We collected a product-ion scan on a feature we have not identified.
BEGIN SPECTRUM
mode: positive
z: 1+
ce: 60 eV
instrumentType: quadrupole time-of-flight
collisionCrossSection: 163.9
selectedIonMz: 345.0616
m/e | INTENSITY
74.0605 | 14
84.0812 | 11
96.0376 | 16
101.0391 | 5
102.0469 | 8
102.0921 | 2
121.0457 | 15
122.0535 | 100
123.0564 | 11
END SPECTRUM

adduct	[M+H]+
neutral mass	344.0536
precursor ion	C14H19BrFN2O2+
fragments	122.0535 C8H7F+, 121.0457 C8H6F+, 102.0469 C8H6+, 101.0391 C8H5+, 96.0376 C6H5F+, 84.0812 C5H10N+, 74.0605 C3H8NO+
formula	C14H18BrFN2O2
rdbe	6
groups	urea; benzene ring; aryl fluoride; aryl bromide
smiles	CN(C(=O)NCCc1ccc(F)c(Br)c1)C1CCOC1
